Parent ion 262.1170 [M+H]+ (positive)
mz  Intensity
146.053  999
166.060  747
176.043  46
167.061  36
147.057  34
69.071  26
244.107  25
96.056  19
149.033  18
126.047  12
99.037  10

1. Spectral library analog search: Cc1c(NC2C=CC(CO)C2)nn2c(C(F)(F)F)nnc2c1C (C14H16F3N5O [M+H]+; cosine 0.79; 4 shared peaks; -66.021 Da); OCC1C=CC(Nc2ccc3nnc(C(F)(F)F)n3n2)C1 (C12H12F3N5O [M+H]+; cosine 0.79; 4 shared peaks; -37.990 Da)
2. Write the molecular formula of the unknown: C11H14F3N3O
3. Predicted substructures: amide, pyrazole, trifluoromethyl
4. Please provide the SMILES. Cc1c(C(F)(F)F)n[nH]c1NC(=O)C1CCCC1
5. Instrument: Bruker timsTOF Pro 2
6. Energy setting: 40 eV
7. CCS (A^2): 156.1
